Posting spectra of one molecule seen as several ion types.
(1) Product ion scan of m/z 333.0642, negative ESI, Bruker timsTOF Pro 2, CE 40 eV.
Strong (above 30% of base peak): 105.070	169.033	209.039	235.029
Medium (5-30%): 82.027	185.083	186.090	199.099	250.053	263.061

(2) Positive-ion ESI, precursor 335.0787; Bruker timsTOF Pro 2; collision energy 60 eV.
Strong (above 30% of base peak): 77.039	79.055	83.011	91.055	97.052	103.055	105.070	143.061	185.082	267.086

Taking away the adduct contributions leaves 334.0715 from 333.0642 as [M-H]-, 334.0714 from 335.0787 as [M+H]+.
Formula	C12H13F3N4O2S
Fragments	from the [M-H]- precursor, 263.061 C11H11N4O2S-, 235.029 C9H7N4O2S-, 169.033 C8H9O2S-, 105.070 C8H9-
Smiles	Cc1ccc(C)c(S(=O)(=O)Nc2ncn(CC(F)(F)F)n2)c1
